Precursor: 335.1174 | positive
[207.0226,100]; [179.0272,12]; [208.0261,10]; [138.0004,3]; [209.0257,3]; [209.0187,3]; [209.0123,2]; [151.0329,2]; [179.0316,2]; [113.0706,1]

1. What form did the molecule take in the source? [M+H]+
2. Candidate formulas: C15H18N4O3S (+0.5 ppm), C14H20ClFN2O4 (+1.7 ppm), C14H20ClF5O (-6.5 ppm), C8H18F3N6O3P (-8.6 ppm), C18H20FO3P (-9.8 ppm); 76 CHNOPSFCl formulas within 10 ppm
3. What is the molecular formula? C15H18N4O3S
4. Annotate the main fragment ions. 207.0226 C9H7N2O2S+; 179.0272 C8H7N2OS+
5. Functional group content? amide, piperazine, thiophene, pyrimidine
6. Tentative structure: CC(=O)N1CCN(C(=O)c2sc3ncn(C)c(=O)c3c2C)CC1
7. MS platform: Bruker timsTOF Pro 2
8. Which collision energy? 40 eV
9. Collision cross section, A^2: 178.9
